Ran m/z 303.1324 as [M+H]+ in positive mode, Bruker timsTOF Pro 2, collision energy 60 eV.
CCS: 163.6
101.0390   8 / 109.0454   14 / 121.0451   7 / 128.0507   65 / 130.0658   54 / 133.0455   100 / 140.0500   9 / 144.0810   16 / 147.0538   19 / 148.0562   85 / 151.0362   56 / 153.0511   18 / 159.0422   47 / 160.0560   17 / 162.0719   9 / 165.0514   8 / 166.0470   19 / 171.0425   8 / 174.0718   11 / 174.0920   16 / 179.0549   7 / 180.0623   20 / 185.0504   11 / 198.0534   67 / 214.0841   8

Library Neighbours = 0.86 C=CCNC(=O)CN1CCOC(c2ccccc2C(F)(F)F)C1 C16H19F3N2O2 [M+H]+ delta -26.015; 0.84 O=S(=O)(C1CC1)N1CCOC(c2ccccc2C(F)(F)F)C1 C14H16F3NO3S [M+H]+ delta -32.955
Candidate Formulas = C14H17F3N2O2 (+3.0 ppm), C13H22ClF3O2 (-3.0 ppm), C17H16F2N2O (+6.8 ppm), C9H18N8O2S (-7.3 ppm); 38 CHNOPSFCl formulas within 10 ppm
Formula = C14H17F3N2O2
Fragments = 198.0534 C10H7F3N+, 180.0623 C10H8F2N+, 159.0422 C8H6F3+, 153.0511 C9H7F2+, 144.0810 C10H10N+
Name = N-methyl-2-{2-[2-(trifluoromethyl)phenyl]morpholin-4-yl}acetamide
Smiles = CNC(=O)CN1CCOC(c2ccccc2C(F)(F)F)C1
